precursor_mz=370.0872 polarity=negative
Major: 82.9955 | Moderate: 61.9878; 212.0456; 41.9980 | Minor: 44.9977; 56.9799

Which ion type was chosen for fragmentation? [M+HCOO]-. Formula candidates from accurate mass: C12H18F2NO5P (-0.2 ppm), C10H15N9S2 (-0.6 ppm), C12H18F3N3S2 (-1.3 ppm), C17H15N3O2S (+1.5 ppm); 34 CHNOPSFCl formulas within 5 ppm. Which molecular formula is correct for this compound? C17H15N3O2S. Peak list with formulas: 212.0456 C11H6N3O2-; 82.9955 C4H3S-; 41.9980 CNO-. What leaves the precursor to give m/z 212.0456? C7H10O2S. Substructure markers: 41.9980 = cyanate. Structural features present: amide; benzene ring; thiophene. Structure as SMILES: CCOc1ccc(-c2cccc(NC(=O)c3cccs3)c2)nn1. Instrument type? Orbitrap ID-X. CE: NCE 60%.
